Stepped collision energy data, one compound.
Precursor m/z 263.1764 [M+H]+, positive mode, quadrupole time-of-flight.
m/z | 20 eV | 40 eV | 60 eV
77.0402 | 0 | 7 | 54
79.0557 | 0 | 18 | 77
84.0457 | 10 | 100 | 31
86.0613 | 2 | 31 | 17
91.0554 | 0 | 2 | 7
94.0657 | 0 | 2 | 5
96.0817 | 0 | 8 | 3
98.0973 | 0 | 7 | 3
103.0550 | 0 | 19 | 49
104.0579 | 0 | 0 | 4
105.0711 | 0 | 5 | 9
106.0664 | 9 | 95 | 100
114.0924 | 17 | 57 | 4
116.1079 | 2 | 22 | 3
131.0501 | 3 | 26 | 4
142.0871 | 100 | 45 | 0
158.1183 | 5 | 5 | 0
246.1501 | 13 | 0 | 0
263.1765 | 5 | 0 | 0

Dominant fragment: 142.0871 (C7H12NO2+) at low energy, 106.0664 (C7H8N+) at high energy.
Q: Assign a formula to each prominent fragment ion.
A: 246.1501 C15H20NO2+; 142.0871 C7H12NO2+; 131.0501 C9H7O+; 116.1079 C6H14NO+; 114.0924 C6H12NO+; 106.0664 C7H8N+; 103.0550 C8H7+; 86.0613 C4H8NO+
Q: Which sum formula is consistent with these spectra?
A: C15H22N2O2
Q: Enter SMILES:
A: CC1CN(C(=O)CC(N)c2ccccc2)CCCO1
